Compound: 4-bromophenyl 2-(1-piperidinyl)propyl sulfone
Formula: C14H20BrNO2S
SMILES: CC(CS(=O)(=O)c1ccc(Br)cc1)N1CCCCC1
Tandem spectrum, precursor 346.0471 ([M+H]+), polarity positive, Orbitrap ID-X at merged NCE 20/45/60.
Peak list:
69.0695/3 C5H9+; 84.0804/7 C5H10N+; 85.0882/3 C5H11N+; 112.1116/100 C7H14N+; 126.1273/15 C8H16N+; 346.0467/97 C14H21BrNO2S+
